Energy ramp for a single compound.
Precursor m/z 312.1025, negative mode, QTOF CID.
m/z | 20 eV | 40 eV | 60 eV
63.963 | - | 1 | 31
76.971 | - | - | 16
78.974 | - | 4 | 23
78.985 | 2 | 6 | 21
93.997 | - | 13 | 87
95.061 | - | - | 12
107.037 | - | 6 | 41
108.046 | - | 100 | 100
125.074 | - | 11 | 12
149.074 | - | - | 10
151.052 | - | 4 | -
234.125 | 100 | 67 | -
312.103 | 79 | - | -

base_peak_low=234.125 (C12H16N3O2-); base_peak_high=108.046 (C6H6NO-)
adduct	[M-H]-
fragments	234.125 C12H16N3O2-; 108.046 C6H6NO-; 95.061 C5H7N2-; 93.997 CH4NO2S-; 78.985 CH3O2S-; 78.974 HNO2S-; 76.971 CHO2S-; 63.963 O2S-
formula	C13H19N3O4S
smiles	Cn1cc(C(=O)NC2CCCN(S(C)(=O)=O)C2)ccc1=O
